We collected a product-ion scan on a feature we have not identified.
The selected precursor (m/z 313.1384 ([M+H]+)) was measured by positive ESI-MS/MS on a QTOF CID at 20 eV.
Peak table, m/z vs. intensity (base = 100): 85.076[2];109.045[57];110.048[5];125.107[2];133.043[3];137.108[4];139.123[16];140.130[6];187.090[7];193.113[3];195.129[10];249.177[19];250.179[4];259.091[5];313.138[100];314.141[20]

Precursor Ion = C15H22FN2O2S+
Formula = C15H21FN2O2S
Rdbe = 6
Smiles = N1(CC2CC2)CCN(S(=O)(=O)Cc2ccccc2F)CC1
Name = 1-(cyclopropylmethyl)-4-[(2-fluorophenyl)methanesulfonyl]piperazine
